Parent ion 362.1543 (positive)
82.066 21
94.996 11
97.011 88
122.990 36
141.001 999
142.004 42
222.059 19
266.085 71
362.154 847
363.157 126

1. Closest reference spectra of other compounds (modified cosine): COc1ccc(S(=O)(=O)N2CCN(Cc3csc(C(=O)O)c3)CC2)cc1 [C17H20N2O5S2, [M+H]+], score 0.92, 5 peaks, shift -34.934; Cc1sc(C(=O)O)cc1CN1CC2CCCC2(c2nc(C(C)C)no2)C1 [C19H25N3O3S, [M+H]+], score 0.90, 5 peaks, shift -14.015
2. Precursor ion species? [M+H]+
3. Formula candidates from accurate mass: C13H26F2NO6P (+1.2 ppm), C17H28ClNO3S (-2.3 ppm), C18H23N3O3S (+2.8 ppm), C10H28ClN7OS2 (-4.2 ppm); 77 CHNOPSFCl formulas within 10 ppm
4. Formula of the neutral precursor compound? C18H23N3O3S
5. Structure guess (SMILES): O=C(O)c1cc(CN2CCC(Cc3nc(C4CCC4)no3)CC2)cs1
6. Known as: 4-({4-[(3-cyclobutyl-1,2,4-oxadiazol-5-yl)methyl]piperidin-1-yl}methyl)thiophene-2-carboxylic acid
7. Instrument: Bruker timsTOF Pro 2
8. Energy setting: stepped 20/40/60 eV
9. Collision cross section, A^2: 187.0
